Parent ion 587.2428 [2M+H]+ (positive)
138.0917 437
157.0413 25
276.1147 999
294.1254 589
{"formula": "C14H16FN3O3", "fragments": "276.1147 C14H15FN3O2+, 138.0917 C8H12NO+", "smiles": "O=C1CCC(NC(=O)c2cc(F)cnc2O)C2(CCC2)N1", "instrument": "Bruker timsTOF Pro 2", "collision_energy": "40 eV", "ccs": "230.7"}
